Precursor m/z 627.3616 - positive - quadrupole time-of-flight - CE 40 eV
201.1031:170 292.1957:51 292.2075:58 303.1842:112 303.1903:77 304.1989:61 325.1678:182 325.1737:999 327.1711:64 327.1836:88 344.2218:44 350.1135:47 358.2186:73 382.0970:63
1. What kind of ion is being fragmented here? [2M+Na]+
2. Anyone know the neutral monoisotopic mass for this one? 302.1855
3. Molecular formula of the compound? C15H22N6O
4. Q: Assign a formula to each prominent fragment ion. 325.1737 C15H22N6NaO+, 201.1031 C12H13N2O+
5. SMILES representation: Cc1nnc2n1CC(NC(=O)c1cc(CC(C)C)n[nH]1)CC2
